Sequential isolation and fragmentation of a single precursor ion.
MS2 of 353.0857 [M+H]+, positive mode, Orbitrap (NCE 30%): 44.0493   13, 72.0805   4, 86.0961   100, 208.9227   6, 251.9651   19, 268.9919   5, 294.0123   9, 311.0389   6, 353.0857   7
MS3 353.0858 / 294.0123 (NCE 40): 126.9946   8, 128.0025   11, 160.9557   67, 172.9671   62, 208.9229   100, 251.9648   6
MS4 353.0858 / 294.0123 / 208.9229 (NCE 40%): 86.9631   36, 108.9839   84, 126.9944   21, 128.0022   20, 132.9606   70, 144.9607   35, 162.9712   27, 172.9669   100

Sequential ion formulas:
C14H23Cl2N2O2S+, minus C3H9N gives C11H14Cl2NO2S+, minus C5H11N gives C6H3Cl2O2S+
Q: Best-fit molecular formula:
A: C14H22Cl2N2O2S
Q: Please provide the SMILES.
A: N(CCNC(C)C)(C(C)C)S(=O)(=O)c1ccc(Cl)cc1Cl
